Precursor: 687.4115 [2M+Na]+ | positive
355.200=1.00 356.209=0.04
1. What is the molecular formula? C19H28N2O3
2. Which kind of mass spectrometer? Bruker timsTOF Pro 2
3. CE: 40 eV
4. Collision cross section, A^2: 256.7
